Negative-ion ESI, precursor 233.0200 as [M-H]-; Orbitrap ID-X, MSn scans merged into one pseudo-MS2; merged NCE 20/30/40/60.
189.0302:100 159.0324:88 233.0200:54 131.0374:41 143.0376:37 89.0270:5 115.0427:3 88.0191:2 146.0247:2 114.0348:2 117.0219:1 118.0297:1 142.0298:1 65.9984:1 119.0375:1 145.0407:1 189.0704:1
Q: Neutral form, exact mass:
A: 234.0277
Q: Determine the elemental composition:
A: C10H6N2O5
Q: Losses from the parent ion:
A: CO2 (carbon dioxide) to 189.0302
Q: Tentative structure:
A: O=C(O)c1c[nH]c2c([N+](=O)[O-])cccc2c1=O
